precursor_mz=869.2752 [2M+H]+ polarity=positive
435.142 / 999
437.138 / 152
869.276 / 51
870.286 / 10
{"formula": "C21H26N2O4S2", "instrument": "Bruker timsTOF Pro 2", "collision_energy": "20 eV", "ccs": "287.1"}
